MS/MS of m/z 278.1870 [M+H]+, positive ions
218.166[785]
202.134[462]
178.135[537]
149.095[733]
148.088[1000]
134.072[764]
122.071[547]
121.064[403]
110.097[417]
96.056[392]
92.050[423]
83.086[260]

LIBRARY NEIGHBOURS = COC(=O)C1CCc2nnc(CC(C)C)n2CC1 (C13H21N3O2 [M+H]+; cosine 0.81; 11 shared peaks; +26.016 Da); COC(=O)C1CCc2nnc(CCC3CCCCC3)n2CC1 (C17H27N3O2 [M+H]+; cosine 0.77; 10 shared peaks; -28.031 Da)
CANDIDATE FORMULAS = C8H23N9S (0.0 ppm), C12H24FN3O3 (-1.6 ppm), C15H23N3O2 (+2.5 ppm), C13H28NO3P (-3.5 ppm), C12H27N3O2S (-9.6 ppm); 8 CHNOPSFCl formulas within 10 ppm
FORMULA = C15H23N3O2
SMILES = COC(=O)C1CCc2nnc(CC3CCCC3)n2CC1
INSTRUMENT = Bruker timsTOF Pro 2
COLLISION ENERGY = 60 eV
CCS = 168.3
